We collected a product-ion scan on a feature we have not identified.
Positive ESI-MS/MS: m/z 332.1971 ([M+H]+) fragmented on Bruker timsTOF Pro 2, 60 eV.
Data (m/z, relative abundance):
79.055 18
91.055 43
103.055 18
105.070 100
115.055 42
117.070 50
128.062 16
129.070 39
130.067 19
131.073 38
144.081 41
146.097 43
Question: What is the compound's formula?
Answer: C18H25N3O3
Question: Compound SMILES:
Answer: CC1COC(c2ccccc2)C(C)N1CC(=O)NC(=O)NC1CC1
